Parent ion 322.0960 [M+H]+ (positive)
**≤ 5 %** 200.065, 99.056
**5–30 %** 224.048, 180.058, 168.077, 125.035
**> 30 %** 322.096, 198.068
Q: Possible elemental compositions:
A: C15H16ClN3O3 (+2.2 ppm), C8H18F3N5OS2 (-5.5 ppm), C16H11N5O3 (+7.9 ppm); 68 CHNOPSFCl formulas within 10 ppm
Q: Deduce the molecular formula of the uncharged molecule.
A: C15H16ClN3O3
Q: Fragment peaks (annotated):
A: 224.048 C11H11ClNO2+; 198.068 C10H13ClNO+; 168.077 C7H10N3O2+
Q: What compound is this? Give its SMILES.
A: Cc1cc(NC(=O)N2CCOC(c3ccccc3Cl)C2)no1
Q: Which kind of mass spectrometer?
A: Bruker timsTOF Pro 2
Q: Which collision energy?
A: 20 eV
Q: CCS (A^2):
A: 171.3
